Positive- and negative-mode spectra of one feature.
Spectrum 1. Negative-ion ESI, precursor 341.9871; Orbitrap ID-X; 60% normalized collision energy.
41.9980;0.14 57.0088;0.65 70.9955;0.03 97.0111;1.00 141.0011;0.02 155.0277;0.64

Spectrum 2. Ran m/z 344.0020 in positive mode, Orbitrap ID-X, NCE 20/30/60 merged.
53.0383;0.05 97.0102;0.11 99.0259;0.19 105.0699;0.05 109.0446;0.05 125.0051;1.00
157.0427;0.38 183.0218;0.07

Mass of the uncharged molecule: 342.9944 from 341.9871 as [M-H]-, 342.9947 from 344.0020 as [M+H]+.
FORMULA	C13H11Cl2N3O2S
FRAGMENTS	from the [M-H]- precursor, 97.0111 C5H5S-; 57.0088 CHN2O-; 41.9980 CNO-
SMILES	c1(Cl)cc(NC(=O)NNC(=O)c2sccc2C)ccc1Cl
